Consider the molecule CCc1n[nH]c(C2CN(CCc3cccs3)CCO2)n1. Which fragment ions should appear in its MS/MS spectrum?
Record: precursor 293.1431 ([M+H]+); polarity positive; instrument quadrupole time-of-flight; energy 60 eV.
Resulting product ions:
mass/charge  I  ion
65.0386  2  C5H5+
67.0543  14  C5H7+
70.9957  3
77.0385  38
84.0438  3  C4H6NO+
85.0108  5  C4H5S+
97.0119  4  C5H5S+
109.0102  5  C6H5S+
109.0617  2  C5H7N3+
111.0267  100  C6H7S+
124.0875  23  C6H10N3+
